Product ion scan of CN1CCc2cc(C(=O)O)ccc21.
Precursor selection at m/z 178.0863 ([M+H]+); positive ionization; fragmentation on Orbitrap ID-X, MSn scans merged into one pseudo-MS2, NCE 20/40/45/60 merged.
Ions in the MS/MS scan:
masses: [51.0229, 63.0228, 65.0385, 86.0033, 89.0385, 90.0463, 91.0541, 106.9997, 116.0494, 117.0572, 118.0650, 134.0599, 144.0443, 146.0599, 162.0549, 163.0627, 178.0861]
heights: [3, 5, 26, 6, 36, 3, 65, 3, 14, 10, 100, 25, 40, 2, 13, 36, 27]
ann: [null, null, null, null, "C7H5+", "C7H6+", "C7H7+", null, "C8H6N+", "C8H7N+", "C8H8N+", "C8H8NO+", "C9H6NO+", "C9H8NO+", "C9H8NO2+", "C9H9NO2+", "C10H12NO2+"]
